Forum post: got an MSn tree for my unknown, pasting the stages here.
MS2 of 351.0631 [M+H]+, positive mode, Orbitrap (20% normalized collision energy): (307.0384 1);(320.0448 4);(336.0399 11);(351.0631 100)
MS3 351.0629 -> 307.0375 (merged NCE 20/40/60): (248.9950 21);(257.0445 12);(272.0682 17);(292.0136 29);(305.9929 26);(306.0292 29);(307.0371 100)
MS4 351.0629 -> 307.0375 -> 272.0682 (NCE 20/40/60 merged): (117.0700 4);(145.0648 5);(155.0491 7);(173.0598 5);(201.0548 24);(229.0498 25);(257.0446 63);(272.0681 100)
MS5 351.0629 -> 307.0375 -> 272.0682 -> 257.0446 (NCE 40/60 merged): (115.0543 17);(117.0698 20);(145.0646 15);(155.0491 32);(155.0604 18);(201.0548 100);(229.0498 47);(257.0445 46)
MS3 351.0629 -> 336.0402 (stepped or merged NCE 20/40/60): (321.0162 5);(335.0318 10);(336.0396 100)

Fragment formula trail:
C17H16ClO6+ -(C2H4O)-> C15H12ClO5+ -(Cl)-> C15H12O5+ -(CH3)-> C14H9O5+
C17H16ClO6+ -(CH3)-> C16H13ClO6+
Formula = C17H15ClO6
Class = Organoheterocyclic compounds / Benzofurans
Smiles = COC1=CC(=O)C=C(C)C12Oc1c(Cl)c(OC)cc(OC)c1C2=O
Name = Dehydrogriseofulvin
